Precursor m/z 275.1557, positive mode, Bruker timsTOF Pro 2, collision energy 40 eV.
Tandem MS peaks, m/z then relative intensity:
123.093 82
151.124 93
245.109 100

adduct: [M+H-H2O]+
candidate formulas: C16H21FN2O2 (+1.0 ppm), C13H22F2N2O3 (-2.9 ppm), C15H26ClFO2 (-5.3 ppm), C9H18F2N8O (+6.2 ppm); 14 CHNOPSFCl formulas within 10 ppm
formula: C16H21FN2O2
precursor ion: C16H20FN2O+
fragments: 245.109 C14H14FN2O+
smiles: CN(C(=O)C1COc2cc(F)ccc2C1)C1(CN)CCC1
